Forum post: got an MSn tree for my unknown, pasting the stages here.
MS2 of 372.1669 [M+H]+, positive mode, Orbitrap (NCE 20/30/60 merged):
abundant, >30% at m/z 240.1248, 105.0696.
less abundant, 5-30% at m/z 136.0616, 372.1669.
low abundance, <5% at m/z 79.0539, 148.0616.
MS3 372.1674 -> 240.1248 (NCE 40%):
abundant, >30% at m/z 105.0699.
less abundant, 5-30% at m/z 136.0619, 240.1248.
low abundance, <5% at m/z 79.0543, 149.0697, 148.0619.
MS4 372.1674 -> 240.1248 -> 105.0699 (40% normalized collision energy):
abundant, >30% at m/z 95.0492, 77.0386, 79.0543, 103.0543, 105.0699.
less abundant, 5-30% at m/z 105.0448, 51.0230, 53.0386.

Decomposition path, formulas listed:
C18H22N5O4+ -(C5H8O4)-> C13H14N5+ -(C5H5N5)-> C8H9+
Formula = C18H21N5O4
Smiles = OCC1OC(n2cnc3c(NCCc4ccccc4)ncnc32)C(O)C1O
